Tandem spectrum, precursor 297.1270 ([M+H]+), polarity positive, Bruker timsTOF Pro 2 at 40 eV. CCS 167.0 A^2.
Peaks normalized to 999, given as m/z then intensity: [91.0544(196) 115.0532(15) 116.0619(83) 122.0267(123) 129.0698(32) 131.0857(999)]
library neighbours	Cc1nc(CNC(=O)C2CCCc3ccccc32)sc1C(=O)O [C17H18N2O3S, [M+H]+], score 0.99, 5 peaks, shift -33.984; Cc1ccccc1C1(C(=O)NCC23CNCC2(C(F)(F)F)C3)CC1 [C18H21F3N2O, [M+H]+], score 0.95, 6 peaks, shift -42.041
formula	C14H20N2O3S
smiles	CC(NS(C)(=O)=O)C(=O)NC1c2ccccc2CC1C
